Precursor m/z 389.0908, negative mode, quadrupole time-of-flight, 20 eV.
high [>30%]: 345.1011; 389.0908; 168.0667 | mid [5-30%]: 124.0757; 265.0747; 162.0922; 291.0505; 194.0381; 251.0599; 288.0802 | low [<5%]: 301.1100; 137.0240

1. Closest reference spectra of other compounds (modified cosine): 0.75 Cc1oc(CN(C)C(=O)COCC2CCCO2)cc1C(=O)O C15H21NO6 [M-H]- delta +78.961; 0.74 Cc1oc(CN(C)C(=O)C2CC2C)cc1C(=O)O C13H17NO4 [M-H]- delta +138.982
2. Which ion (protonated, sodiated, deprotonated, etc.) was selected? [M-H]-
3. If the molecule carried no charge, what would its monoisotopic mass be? 390.0982
4. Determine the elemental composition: C19H19ClN2O5
5. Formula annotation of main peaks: 345.1011 C18H18ClN2O3-; 301.1100 C17H18ClN2O-; 265.0747 C13H14ClN2O2-; 251.0599 C12H12ClN2O2-; 194.0381 C10H9ClNO-; 168.0667 C8H10NO3-; 162.0922 C10H12NO-; 124.0757 C7H10NO-
6. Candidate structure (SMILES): Cc1oc(CN(C)C(=O)C2CCN(c3ccc(Cl)cc3)C2=O)cc1C(=O)O
